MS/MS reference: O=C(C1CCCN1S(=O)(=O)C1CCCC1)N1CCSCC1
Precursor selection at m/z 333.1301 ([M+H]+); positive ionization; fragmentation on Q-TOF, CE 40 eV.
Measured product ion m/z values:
201.1062 <60>
199.0903 <95>
138.1283 <68>
134.0270 <31>
134.0098 <56>
130.0326 <69>
104.0528 <125>
70.0652 <999>
69.0701 <83>
68.0494 <34>
